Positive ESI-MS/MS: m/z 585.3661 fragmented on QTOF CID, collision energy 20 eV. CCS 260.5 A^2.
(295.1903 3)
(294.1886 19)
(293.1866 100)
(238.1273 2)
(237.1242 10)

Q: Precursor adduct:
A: [2M+H]+
Q: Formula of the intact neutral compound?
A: C16H24N2O3
Q: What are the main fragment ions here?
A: 293.1866 C16H25N2O3+; 237.1242 C12H17N2O3+
Q: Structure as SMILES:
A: Cc1cc(C(=O)N2CCC(OC(C)(C)C)CC2)cc(O)n1
